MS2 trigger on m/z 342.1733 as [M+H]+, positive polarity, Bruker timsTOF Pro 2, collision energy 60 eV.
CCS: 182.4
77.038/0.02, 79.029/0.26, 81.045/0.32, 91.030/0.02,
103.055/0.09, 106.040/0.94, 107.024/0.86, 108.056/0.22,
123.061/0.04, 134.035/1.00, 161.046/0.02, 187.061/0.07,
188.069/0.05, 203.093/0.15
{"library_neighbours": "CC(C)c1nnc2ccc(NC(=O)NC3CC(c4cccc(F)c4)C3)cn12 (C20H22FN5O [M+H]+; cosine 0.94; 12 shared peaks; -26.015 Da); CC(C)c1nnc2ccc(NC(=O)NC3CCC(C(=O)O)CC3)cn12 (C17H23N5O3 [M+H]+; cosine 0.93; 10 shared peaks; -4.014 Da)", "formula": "C18H20FN5O", "precursor_ion": "C18H21FN5O+", "fragments": "203.093 C10H11N4O+, 187.061 C9H7N4O+, 103.055 C8H7+", "diagnostic_ions": "77.038 = phenyl", "smiles": "CC(C)c1nnc2ccc(NC(=O)NCCc3cccc(F)c3)cn12", "name": "1-[2-(3-fluorophenyl)ethyl]-3-[3-(propan-2-yl)-[1,2,4]triazolo[4,3-a]pyridin-6-yl]urea"}
